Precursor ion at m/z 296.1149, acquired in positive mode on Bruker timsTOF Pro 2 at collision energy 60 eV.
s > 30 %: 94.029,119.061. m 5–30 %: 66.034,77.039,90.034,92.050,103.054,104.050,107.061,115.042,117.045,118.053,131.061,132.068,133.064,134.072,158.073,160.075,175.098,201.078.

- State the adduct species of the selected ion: [M+H]+
- Which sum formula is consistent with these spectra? C15H13N5O2
- Suggested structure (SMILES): Cn1cnc(-c2cccc(NC(=O)c3ncccc3O)c2)n1
- Name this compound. 3-hydroxy-N-[3-(1-methyl-1H-1,2,4-triazol-3-yl)phenyl]pyridine-2-carboxamide
